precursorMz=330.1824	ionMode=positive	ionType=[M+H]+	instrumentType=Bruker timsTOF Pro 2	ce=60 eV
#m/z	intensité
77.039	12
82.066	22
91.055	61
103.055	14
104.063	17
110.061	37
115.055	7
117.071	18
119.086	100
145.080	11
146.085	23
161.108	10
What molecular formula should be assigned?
C18H23N3O3
Can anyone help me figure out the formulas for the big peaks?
119.086 C9H11+, 110.061 C6H8NO+, 91.055 C7H7+
Neutral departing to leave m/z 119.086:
C9H13N3O3
Substructure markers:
91.055 = benzyl/tropylium, 77.039 = phenyl
Identity:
4-{3-[(2,5-dimethylphenyl)methyl]-1,2,4-oxadiazol-5-yl}-1-(2-methoxyethyl)pyrrolidin-2-one
Structure, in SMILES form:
O=C1CC(c2nc(Cc3cc(C)ccc3C)no2)CN1CCOC
